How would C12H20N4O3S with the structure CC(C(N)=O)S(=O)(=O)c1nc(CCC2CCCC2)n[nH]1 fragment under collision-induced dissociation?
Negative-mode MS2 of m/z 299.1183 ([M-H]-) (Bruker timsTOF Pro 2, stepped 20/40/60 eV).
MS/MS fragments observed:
256.1134 100 C11H18N3O2S-
299.1193 65 C12H19N4O3S-
282.0921 23 C12H16N3O3S-
179.1309 21
235.1567 17
202.1353 10
218.1301 5
66.0099 5 C2N3-
234.1251 4
190.1354 4
Collision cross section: 172.0
